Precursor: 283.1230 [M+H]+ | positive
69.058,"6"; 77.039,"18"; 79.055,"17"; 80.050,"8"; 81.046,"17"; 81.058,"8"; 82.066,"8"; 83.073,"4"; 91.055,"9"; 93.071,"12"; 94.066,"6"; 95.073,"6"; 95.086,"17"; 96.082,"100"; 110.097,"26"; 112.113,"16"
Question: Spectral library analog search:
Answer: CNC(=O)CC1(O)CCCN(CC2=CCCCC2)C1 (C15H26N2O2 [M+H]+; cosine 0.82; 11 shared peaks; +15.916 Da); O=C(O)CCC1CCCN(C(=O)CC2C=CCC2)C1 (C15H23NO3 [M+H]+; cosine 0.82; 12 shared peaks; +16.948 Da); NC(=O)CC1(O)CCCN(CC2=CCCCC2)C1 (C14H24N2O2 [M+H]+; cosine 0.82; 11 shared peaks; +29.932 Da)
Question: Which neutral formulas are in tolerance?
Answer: C12H18N4O2S (+2.4 ppm), C9H16F6N2O (-3.4 ppm), C15H20FO2P (-9.8 ppm); 25 CHNOPSFCl formulas within 10 ppm
Question: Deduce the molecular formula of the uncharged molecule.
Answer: C12H18N4O2S
Question: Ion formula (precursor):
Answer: C12H19N4O2S+
Question: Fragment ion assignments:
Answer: 110.097 C7H12N+; 96.082 C6H10N+; 77.039 C6H5+
Question: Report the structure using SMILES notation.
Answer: Cc1ncc(S(=O)(=O)NC2(C#N)CCCC(C)C2)[nH]1
Question: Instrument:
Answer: Bruker timsTOF Pro 2
Question: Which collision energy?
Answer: 60 eV
Question: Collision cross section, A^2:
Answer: 167.2
